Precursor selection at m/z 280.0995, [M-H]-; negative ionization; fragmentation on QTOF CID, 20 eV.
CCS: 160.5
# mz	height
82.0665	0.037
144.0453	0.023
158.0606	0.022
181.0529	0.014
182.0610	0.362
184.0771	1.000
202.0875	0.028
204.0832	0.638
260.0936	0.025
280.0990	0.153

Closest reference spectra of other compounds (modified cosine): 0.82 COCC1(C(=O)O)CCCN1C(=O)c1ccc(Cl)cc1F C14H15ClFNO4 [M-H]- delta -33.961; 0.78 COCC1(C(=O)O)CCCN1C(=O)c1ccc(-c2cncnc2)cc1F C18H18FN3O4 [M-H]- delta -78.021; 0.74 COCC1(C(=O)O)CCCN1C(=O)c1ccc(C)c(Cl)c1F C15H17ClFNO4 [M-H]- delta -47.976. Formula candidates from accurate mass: C14H16FNO4 (+1.6 ppm), C7H13F2N7O3 (+7.1 ppm), C12H13F2N5O (-7.3 ppm), C12H16ClN5O (+8.7 ppm); 25 CHNOPSFCl formulas within 10 ppm. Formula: C14H16FNO4. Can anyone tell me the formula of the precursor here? C14H15FNO4-. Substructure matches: carboxylic acid, amide, methoxy, benzene ring, pyrrolidine, aryl fluoride. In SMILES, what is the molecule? c1cccc(F)c1C(=O)N1CCCC1(COC)C(=O)O.
